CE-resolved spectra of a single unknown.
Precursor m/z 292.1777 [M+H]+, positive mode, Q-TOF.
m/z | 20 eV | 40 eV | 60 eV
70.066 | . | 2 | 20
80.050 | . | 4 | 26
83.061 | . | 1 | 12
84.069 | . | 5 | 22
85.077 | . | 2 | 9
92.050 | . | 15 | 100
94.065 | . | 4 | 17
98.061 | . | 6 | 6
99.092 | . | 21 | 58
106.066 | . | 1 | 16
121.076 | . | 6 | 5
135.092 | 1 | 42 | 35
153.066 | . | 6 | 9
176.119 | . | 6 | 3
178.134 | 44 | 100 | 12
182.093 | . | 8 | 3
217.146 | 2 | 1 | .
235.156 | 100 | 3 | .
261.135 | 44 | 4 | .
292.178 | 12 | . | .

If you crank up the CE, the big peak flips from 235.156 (C12H19N4O+) to 92.050 (C6H6N+).
Q: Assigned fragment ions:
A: 261.135 C13H17N4O2+; 235.156 C12H19N4O+; 178.134 C10H16N3+; 135.092 C8H11N2+; 106.066 C7H8N+; 99.092 C5H11N2+; 94.065 C6H8N+; 92.050 C6H6N+
Q: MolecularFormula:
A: C14H21N5O2
Q: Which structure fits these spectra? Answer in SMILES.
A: CNC(=O)NCC(=O)N1CCN(Cc2ccccn2)CC1
